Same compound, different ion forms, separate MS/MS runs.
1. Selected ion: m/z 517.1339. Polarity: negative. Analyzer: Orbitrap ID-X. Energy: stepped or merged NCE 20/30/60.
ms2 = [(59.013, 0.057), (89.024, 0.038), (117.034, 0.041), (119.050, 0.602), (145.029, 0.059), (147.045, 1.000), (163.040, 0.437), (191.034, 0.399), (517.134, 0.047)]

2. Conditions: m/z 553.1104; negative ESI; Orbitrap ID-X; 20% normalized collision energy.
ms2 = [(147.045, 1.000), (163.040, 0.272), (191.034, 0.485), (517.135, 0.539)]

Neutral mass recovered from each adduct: 518.1412 from 517.1339 as [M-H]-, 518.1410 from 553.1104 as [M+Cl]-.
Molecular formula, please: C25H26O12
Identify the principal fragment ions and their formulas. from the [M-H]- precursor, 191.034 C10H7O4-, 163.040 C9H7O3-, 147.045 C9H7O2-, 145.029 C9H5O2-, 119.050 C8H7O-
Identify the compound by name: 10-O-Coumaroyl-10-O-deacetylasperuloside
Connectivity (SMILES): C1(OC2OC=C3C(=O)OC4C=C(COC(=O)C=Cc5ccc(O)cc5)C2C34)OC(CO)C(O)C(O)C1O
Taxonomic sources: Daphniphyllum himalense, Daphniphyllum himalaense, Daphniphyllum angustifolium
